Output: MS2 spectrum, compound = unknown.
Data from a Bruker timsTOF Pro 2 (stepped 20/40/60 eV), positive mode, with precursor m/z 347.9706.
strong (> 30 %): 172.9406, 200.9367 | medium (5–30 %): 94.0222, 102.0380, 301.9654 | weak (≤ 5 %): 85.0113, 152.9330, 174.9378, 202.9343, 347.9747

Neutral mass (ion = [M+H]+): 347.9706 - 1.0073 = 346.9633 Da.
The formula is C12H11BrFNO3S (+1.8 ppm, RDBE 7).
The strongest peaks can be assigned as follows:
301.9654 C11H10BrFNOS+, loss of formic acid (or H2O + CO) (CH2O2)
172.9406 C6H3BrF+, loss of C6H9NO3S
102.0380 C4H8NS+, loss of C8H4BrFO3
94.0222 C6H3F+, loss of C6H9BrNO3S
Possible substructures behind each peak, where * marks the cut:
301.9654 *C1(NC(=O)c2ccc(Br)c(F)c2)CCSC1
172.9406 *c1ccc(Br)c(F)c1
102.0380 *NC1(*)CCSC1
94.0222 *c1ccc(*)c(F)c1
Identified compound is 3-(4-bromo-3-fluorobenzamido)thiolane-3-carboxylic acid; C12H11BrFNO3S; O=C(NC1(C(=O)O)CCSC1)c1ccc(Br)c(F)c1
